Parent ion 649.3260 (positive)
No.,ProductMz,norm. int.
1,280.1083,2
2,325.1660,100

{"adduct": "[2M+H]+", "formula": "C18H20N4O2", "smiles": "CCNC(=O)c1ccc(C)c(NC(=O)c2ccnc(C3CC3)n2)c1", "instrument": "Bruker timsTOF Pro 2", "collision_energy": "20 eV", "ccs": "247.0"}
